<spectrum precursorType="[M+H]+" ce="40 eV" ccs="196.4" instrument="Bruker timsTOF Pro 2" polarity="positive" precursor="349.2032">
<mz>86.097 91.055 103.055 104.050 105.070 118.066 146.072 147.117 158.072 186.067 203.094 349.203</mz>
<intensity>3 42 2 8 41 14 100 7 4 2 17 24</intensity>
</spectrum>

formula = C21H24N4O
groups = amide, benzene ring
smiles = CC(C)(C)C(NC(=O)Cn1cnc(-c2ccccc2)n1)c1ccccc1
